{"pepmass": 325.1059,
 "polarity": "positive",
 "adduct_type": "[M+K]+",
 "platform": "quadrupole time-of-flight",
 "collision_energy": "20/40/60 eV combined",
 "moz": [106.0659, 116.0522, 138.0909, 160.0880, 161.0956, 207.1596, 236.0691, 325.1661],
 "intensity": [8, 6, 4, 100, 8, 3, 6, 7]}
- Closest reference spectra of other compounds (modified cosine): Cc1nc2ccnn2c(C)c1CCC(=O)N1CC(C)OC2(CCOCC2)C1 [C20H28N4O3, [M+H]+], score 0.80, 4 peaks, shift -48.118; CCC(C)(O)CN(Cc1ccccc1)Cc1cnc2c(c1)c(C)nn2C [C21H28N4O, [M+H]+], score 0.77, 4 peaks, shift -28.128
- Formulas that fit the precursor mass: C15H18N4O2 (-0.8 ppm), C12H22ClF3N2 (+1.3 ppm), C7H23ClN8S (-9.6 ppm); 24 CHNOPSFCl formulas within 10 ppm
- Assigned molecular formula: C15H18N4O2
- Fragmentation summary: 160.0880 C9H10N3+
- Top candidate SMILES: c1(-n2ccc(NC(=O)CNC(=O)CCC)n2)ccccc1
